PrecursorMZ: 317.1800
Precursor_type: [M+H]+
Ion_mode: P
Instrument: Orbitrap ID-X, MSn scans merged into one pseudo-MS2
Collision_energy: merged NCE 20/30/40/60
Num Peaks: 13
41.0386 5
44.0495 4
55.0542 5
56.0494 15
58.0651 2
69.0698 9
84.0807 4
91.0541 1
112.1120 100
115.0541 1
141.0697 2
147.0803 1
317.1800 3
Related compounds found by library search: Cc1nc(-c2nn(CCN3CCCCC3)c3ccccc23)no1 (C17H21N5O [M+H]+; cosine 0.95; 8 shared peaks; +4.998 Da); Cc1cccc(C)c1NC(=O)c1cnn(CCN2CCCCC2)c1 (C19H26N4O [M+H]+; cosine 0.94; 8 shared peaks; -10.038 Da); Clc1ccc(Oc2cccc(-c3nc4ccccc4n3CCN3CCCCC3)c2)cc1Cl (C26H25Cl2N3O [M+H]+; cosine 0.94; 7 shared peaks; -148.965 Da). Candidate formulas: C12H27F2N2O3P (0.0 ppm), C17H24N4S (+1.8 ppm), C15H26FN2O2P (+3.6 ppm); 10 CHNOPSFCl formulas within 5 ppm. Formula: C17H24N4S. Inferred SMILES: C1CCCN(CCSc2nnc(-c3ccc(C)cc3)n2C)C1. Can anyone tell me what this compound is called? 4-methyl-5-(4-methylphenyl)-4H-1,2,4-triazol-3-yl 2-(1-piperidinyl)ethyl sulfide.
